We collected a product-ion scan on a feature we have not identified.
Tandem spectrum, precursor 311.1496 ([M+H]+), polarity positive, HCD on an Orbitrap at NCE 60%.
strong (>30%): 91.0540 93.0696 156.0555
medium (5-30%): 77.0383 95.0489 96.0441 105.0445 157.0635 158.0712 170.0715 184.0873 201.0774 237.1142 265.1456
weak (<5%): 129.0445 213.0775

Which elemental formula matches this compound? C17H18N4O2
Enter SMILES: O=C(c1ccnc(-c2ccccn2)n1)N1CCC2CCC(O)C21
